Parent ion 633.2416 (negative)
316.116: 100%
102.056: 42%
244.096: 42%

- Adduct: [2M-H]-
- Elemental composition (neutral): C15H18F3NO3
- Assign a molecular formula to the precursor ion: C30H35F6N2O6-
- Write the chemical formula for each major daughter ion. 316.116 C15H17F3NO3-, 244.096 C12H13F3NO-, 102.056 C4H8NO2-
- Structural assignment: CC(CC(=O)N(C)CCC(=O)O)c1cccc(C(F)(F)F)c1
- Instrument: Bruker timsTOF Pro 2
- Collision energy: 40 eV
- Collision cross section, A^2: 244.0
